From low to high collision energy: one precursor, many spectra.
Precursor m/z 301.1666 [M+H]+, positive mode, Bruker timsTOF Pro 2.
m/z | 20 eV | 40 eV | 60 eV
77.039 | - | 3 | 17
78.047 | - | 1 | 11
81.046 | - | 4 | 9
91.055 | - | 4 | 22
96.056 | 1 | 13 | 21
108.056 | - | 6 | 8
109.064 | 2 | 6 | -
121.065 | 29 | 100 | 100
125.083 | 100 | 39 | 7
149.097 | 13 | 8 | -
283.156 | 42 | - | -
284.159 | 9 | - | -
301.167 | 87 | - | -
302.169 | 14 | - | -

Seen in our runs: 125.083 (C5H9N4+) tops the low-energy scan, 121.065 (C8H9O+) tops the high-energy scan.
FRAGMENTS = 283.156 C16H19N4O+, 149.097 C10H13O+, 125.083 C5H9N4+, 121.065 C8H9O+, 96.056 C4H6N3+, 91.055 C7H7+, 78.047 C6H6+, 77.039 C6H5+
FORMULA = C16H20N4O2
SMILES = COc1ccc(CC(C)C(=O)NCc2nccc(N)n2)cc1
